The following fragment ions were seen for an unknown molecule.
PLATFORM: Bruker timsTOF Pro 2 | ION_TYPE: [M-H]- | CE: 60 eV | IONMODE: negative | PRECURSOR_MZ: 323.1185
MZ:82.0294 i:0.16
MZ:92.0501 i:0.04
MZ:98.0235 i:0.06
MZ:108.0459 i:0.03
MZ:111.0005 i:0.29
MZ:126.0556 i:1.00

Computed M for [M-H]-: 323.1185 + 1.0073 = 324.1258
49 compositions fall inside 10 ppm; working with C16H21ClN2O3 (+5.3 ppm; RDBE 7).
Breaking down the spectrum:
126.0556 C6H8NO2-, loss of C10H12ClNO
111.0005 C6H4Cl-, loss of C10H16N2O3
108.0459 C6H6NO-, loss of C10H14ClNO2
98.0235 C4H4NO2-, loss of C12H16ClNO
92.0501 C6H6N-, loss of C10H14ClNO3
82.0294 C4H4NO-, loss of C12H16ClNO2
For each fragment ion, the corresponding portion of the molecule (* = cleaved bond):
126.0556 *CN1CCCC1C(=O)O
111.0005 *c1ccc(Cl)cc1
82.0294 *C(=O)N(C)C(*)C
The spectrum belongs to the C16H21ClN2O3 compound O=C(CN1CCCC1C(=O)O)N(C)C(C)c1ccc(Cl)cc1.
